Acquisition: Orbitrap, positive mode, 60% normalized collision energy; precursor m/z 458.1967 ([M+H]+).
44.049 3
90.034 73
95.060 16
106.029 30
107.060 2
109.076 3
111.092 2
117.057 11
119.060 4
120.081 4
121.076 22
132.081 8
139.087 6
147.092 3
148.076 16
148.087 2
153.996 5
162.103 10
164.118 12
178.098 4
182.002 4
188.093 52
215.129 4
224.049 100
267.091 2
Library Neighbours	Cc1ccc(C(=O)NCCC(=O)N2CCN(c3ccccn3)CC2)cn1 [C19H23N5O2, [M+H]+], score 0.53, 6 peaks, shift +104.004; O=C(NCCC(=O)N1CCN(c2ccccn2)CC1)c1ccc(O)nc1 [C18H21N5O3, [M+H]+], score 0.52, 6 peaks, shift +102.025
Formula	C21H27N7O3S
Fragments	224.049 C9H10N3O2S+, 106.029 C6H4NO+, 90.034 C6H4N+
Smiles	CC(C)n1nnc2cc(S(=O)(=O)N(C)CC(=O)N3CCN(c4ccccn4)CC3)ccc21
